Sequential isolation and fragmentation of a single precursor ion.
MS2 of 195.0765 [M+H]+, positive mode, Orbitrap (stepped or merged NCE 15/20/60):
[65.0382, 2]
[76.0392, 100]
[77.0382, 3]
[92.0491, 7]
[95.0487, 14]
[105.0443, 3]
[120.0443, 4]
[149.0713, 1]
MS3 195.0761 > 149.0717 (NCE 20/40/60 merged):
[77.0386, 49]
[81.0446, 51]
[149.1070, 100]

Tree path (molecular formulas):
C9H11N2O3+ -(CH2O2)-> C8H9N2O+
1. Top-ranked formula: C9H10N2O3
2. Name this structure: [(anilinocarbonyl)amino]acetic acid
3. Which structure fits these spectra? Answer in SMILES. O=C(O)CNC(=O)Nc1ccccc1
